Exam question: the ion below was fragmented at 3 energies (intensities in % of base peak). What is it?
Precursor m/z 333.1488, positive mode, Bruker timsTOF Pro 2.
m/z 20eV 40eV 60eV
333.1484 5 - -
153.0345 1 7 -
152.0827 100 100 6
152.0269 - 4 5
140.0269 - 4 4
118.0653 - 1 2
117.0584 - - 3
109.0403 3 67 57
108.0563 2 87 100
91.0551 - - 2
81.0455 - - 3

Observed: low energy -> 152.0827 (C7H10N3O+) base peak; high energy -> 108.0563 (C5H6N3+) base peak.
{"adduct": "[M+H]+", "fragments": "152.0827 C7H10N3O+; 109.0403 C5H5N2O+; 108.0563 C5H6N3+", "formula": "C17H21ClN4O", "smiles": "Cc1cc(C(=O)N2CCN(c3ccc(Cl)cc3)CC2(C)C)[nH]n1", "name": "4-(4-chlorophenyl)-2,2-dimethyl-1-(3-methyl-1H-pyrazole-5-carbonyl)piperazine"}
